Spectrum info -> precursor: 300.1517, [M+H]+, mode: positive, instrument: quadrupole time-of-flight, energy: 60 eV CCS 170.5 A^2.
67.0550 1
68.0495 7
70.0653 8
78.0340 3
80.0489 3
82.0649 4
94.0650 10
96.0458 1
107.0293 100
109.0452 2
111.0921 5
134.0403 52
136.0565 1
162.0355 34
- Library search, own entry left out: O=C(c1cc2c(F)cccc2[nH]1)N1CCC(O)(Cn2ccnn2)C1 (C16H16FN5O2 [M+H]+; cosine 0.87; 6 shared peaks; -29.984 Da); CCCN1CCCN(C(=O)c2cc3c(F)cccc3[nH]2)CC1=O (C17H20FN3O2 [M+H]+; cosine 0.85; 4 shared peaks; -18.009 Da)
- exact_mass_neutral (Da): 299.1434
- Which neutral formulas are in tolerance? C9H25N5O2S2 (-1.8 ppm), C9H17N9O3 (-3.4 ppm), C17H18FN3O (+3.5 ppm), C10H26N3O3PS (+3.9 ppm), C17H21N3S (-4.0 ppm); 25 CHNOPSFCl formulas within 10 ppm
- Formula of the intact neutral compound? C17H18FN3O
- Exercise: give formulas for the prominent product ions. 162.0355 C9H5FNO+; 134.0403 C8H5FN+; 94.0650 C6H8N+
- Do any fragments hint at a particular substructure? 70.0653 = pyrrolinium (proline/pyrrolidine immonium)
- Functional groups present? amide, tertiary amine, benzene ring, indole, pyrrolidine, aryl fluoride
- Candidate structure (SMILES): O=C(c1cc2c(F)cccc2[nH]1)N1CCC(N2CC=CC2)C1
